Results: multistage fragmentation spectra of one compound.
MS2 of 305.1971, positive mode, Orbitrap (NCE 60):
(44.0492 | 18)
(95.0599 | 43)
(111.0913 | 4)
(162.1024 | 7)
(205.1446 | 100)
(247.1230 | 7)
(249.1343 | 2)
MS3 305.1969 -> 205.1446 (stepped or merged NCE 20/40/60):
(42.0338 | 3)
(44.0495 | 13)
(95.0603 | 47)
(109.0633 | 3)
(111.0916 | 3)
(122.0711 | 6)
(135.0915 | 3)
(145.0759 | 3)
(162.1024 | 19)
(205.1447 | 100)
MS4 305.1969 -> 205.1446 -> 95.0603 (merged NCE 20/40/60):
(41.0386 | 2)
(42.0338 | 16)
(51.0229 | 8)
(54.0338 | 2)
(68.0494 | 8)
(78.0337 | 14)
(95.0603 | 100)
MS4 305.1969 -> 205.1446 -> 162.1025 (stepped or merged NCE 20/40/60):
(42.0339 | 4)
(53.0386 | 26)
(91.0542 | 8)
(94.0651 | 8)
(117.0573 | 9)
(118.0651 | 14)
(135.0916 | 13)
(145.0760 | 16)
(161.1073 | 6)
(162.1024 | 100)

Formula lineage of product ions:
C16H25N4O2+ -(C5H8O2)-> C11H17N4+ -(C6H10N2)-> C5H7N2+
C16H25N4O2+ -(C5H8O2)-> C11H17N4+ -(C2H5N)-> C9H12N3+
Which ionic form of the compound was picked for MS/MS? [M+H]+. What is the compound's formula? C16H24N4O2. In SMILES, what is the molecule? Cc1cc(N2CC3CN(C(=O)OC(C)(C)C)CC3C2)ncn1. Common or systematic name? tert-butyl 5-(6-methylpyrimidin-4-yl)hexahydropyrrolo[3,4-c]pyrrole-2(1H)-carboxylate.
